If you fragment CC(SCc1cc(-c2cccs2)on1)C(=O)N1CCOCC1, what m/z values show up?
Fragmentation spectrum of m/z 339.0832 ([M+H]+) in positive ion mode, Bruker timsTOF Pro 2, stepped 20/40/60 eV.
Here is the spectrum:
88.0760 -> I=0.04 = C4H10NO+ / 97.0111 -> I=0.08 / 100.0761 -> I=0.02 = C5H10NO+ / 109.0110 -> I=0.04 / 110.9902 -> I=0.43 = C5H3OS+ / 111.0268 -> I=0.09
121.0112 -> I=0.09 / 136.0225 -> I=0.11 = C7H6NS+ / 139.0218 -> I=0.05 = C7H7OS+ / 140.0169 -> I=0.02 = C6H6NOS+ / 150.0141 -> I=0.02 / 150.0373 -> I=0.02 = C8H8NS+
152.9831 -> I=0.03 / 164.0171 -> I=0.02 = C8H6NOS+ / 164.9832 -> I=0.04 / 165.0243 -> I=0.03 = C8H7NOS+ / 206.0101 -> I=0.05 = C10H8NS2+ / 224.0206 -> I=1.00 = C10H10NOS2+
252.0155 -> I=0.71 = C11H10NO2S2+ / 339.0837 -> I=0.10 = C15H19N2O3S2+
